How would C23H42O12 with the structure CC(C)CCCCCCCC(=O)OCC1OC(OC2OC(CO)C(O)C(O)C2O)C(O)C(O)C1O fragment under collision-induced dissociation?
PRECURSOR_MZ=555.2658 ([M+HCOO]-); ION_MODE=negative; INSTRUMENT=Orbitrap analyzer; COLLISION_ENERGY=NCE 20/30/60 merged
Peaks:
{59.0135, 19};{71.0136, 12};{73.0292, 8};{87.0086, 35};{89.0243, 6};{101.0243, 30};{113.0244, 6};{143.0350, 14};{161.0456, 7};{185.1544, 100};{323.0964, 96};{509.2576, 10}
